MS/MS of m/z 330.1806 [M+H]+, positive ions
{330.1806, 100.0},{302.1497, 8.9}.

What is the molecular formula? C18H23N3O3
What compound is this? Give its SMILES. COc1cc(Nc2cc(C3CCC3)nc(C)n2)cc(OC)c1OC
Which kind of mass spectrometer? Orbitrap ID-X
Which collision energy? NCE 20%
